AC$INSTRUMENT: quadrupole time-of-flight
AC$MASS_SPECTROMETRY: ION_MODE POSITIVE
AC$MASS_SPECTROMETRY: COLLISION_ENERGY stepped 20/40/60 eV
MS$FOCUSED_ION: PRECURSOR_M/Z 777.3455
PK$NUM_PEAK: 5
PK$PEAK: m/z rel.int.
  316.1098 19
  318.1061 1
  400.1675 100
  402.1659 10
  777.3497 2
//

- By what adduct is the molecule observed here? [2M+Na]+
- Formula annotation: C19H27N3O3S
